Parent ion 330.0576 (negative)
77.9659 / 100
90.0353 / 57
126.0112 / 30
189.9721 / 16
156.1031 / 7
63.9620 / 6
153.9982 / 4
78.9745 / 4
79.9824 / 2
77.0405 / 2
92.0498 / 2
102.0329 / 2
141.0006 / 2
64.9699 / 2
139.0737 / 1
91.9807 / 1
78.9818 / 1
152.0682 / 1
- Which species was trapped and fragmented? [M-H]-
- What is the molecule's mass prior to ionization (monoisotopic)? 331.0645
- Which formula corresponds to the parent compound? C14H18ClNO4S
- Annotation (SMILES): O=C(O)C1CCC(CNS(=O)(=O)c2ccccc2Cl)CC1
- MS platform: Bruker timsTOF Pro 2
- Which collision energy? 60 eV
- CCS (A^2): 176.3
